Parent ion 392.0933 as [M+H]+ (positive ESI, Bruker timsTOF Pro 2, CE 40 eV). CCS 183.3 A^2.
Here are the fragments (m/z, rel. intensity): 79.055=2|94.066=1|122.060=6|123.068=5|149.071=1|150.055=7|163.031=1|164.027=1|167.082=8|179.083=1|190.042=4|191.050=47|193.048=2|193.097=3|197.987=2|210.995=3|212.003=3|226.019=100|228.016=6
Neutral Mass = 391.0854
Precursor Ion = C19H20Cl2N3O2+
Formula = C19H19Cl2N3O2
Smiles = CCc1cc(C(=O)NCCc2c(C)[nH]c3c(Cl)ccc(Cl)c23)cc(=O)[nH]1
